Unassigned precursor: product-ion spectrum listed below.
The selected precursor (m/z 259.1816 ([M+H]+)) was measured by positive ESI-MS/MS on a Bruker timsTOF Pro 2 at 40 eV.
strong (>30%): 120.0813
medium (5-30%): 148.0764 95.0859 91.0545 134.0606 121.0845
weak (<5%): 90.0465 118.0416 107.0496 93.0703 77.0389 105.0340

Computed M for [M+H]+: 259.1816 - 1.0073 = 258.1743
Exam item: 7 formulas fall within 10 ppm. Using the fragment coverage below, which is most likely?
C14H27O2P -2.1 ppm, 10%
C16H22N2O +4.3 ppm, 97%
C6H20F2N8O +5.8 ppm, 67%
The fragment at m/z 95.0859 argues against C6H20F2N8O, since only C16H22N2O gives a fit, namely C7H11+.
Most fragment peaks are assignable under C16H22N2O, so it is kept (+4.3 ppm, RDBE 7).
Fragments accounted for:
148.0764 C9H10NO+, loss of C7H13N
134.0606 C8H8NO+, loss of C8H15N
120.0813 C8H10N+, loss of C8H13NO
118.0416 C8H6O+, loss of C8H17N2
95.0859 C7H11+, loss of C9H12N2O
91.0545 C7H7+, loss of C9H16N2O; benzyl/tropylium
90.0465 C7H6+, loss of C9H17N2O
Confirmed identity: 4-[({bicyclo[4.1.0]heptan-1-yl}amino)methyl]-N-methylbenzamide, C16H22N2O, c1(C(=O)NC)ccc(CNC23CCCCC2C3)cc1
